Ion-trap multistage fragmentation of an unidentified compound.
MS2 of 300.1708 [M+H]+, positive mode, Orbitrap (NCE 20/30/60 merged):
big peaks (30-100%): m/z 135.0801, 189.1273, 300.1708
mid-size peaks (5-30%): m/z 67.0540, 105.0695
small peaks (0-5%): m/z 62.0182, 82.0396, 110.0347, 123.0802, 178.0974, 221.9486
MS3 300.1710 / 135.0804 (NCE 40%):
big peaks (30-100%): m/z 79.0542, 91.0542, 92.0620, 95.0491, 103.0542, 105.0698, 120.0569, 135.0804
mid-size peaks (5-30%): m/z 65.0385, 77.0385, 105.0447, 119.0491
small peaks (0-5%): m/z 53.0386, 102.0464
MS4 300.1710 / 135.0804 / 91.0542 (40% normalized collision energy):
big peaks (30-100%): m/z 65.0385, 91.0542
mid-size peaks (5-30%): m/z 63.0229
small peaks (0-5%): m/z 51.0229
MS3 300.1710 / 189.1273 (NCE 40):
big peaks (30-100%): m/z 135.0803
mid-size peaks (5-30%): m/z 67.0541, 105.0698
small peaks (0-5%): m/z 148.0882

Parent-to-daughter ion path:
C17H22N3O2+, minus C8H11N3O gives C9H11O+, minus C2H4O gives C7H7+
C17H22N3O2+, minus C4H5N3O gives C13H17O+
1. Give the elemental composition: C17H21N3O2
2. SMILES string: COc1cc(C2(C(=O)Nc3cn[nH]c3)CCCC2)ccc1C
